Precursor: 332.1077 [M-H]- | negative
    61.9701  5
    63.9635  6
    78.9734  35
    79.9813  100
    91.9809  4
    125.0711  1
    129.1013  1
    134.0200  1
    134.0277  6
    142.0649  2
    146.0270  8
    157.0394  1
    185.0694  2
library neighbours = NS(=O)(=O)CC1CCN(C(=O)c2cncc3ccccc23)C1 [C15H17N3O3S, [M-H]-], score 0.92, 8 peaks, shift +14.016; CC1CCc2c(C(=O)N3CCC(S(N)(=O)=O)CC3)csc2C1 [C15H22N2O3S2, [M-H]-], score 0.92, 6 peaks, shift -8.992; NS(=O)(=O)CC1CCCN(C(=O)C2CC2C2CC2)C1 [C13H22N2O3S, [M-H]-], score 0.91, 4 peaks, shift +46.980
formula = C16H19N3O3S
precursor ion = C16H18N3O3S-
smiles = Cc1ccc2cc(C(=O)N3CCC(CS(N)(=O)=O)C3)ccc2n1
instrument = Bruker timsTOF Pro 2
collision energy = 40 eV
ccs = 181.4
